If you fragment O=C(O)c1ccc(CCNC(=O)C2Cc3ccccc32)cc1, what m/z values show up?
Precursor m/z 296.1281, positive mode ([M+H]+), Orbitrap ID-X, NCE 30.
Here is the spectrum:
105.0695 : 80 (C8H9+) / 120.0804 : 11 (C8H10N+) / 131.0487 : 88 (C9H7O+) / 146.0598 : 33 (C9H8NO+) / 149.0593 : 93 (C9H9O2+) / 160.0753 : 54 (C10H10NO+) / 164.0701 : 21 (C9H10NO2+) / 268.1329 : 100 (C17H18NO2+)
